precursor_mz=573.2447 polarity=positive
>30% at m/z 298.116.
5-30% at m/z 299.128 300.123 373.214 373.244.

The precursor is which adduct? [2M+Na]+. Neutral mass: 275.1270. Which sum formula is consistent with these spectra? C14H17N3O3. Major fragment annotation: 298.116 C14H17N3NaO3+. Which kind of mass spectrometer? Bruker timsTOF Pro 2. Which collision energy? 20 eV. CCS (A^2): 224.1.
